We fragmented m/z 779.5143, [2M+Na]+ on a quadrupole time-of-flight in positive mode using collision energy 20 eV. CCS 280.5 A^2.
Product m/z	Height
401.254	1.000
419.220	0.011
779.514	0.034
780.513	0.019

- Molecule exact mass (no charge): 378.2631
- What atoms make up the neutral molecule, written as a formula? C20H34N4O3
- Give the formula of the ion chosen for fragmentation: C40H68N8NaO6+
